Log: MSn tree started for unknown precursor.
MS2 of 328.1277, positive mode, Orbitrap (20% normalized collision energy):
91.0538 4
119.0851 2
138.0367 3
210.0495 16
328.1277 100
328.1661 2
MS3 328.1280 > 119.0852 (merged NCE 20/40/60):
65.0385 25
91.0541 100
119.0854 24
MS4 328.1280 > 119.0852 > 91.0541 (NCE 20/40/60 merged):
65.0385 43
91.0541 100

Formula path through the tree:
C18H19FN3S+ -(C9H8FN3S)-> C9H11+ -(C2H4)-> C7H7+
{"adduct": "[M+H]+", "formula": "C18H18FN3S", "smiles": "Cc1nnc(SCCCc2ccccc2)n1-c1ccc(F)cc1", "name": "4-(4-fluorophenyl)-5-methyl-4H-1,2,4-triazol-3-yl 3-phenylpropyl sulfide"}
